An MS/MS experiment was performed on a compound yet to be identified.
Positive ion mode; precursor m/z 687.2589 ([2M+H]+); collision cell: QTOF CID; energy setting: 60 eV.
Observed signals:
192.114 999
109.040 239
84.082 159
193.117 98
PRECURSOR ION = C28H33F6N10O4+
FRAGMENTS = 84.082 C5H10N+
FORMULA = C14H16F3N5O2
RDBE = 8
SMILES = C1(c2nnc(CC(F)(F)F)o2)CCCCN1C(=O)c1cc(C)n[nH]1
